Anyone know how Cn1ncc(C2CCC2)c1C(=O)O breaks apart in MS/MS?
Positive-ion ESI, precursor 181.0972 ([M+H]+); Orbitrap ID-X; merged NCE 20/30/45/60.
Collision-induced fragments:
42.0338 = 10, 53.0385 = 2, 55.0542 = 25, 56.0494 = 3, 67.0414 = 6, 68.0493 = 7
80.0493 = 3, 82.0650 = 6, 83.0602 = 4, 109.0760 = 29, 127.0503 = 3, 135.0554 = 2
153.0660 = 24, 181.0974 = 100
